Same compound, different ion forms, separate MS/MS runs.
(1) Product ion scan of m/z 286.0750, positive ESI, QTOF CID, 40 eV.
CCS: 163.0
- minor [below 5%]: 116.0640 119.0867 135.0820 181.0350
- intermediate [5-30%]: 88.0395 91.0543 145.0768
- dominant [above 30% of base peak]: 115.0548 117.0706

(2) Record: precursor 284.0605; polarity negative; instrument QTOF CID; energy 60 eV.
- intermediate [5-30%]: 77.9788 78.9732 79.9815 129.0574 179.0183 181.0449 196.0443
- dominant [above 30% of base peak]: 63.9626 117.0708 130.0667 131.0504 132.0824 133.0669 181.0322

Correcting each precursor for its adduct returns 285.0677 from 286.0750 as [M+H]+, 285.0678 from 284.0605 as [M-H]-.
FORMULA	C12H15NO5S
FRAGMENTS	from the [M-H]- precursor, 196.0443 C9H10NO2S-, 181.0322 C9H9O2S-, 117.0708 C9H9-, 79.9815 H2NO2S-, 63.9626 O2S-
NAME	2-(2,3-dihydro-1H-indene-5-sulfonamido)-3-hydroxypropanoic acid
SMILES	O=C(O)C(CO)NS(=O)(=O)c1ccc2c(c1)CCC2
